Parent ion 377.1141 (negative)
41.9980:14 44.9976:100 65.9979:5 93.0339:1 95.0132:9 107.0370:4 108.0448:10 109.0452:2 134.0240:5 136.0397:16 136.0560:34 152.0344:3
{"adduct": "[M+HCOO]-", "formula": "C17H17FN2O4", "diagnostic_ions": "41.9980 = cyanate", "smiles": "COC(CNC(=O)Nc1ccc2c(c1)OCO2)c1cccc(F)c1", "instrument": "Orbitrap ID-X", "collision_energy": "60% (normalized)"}
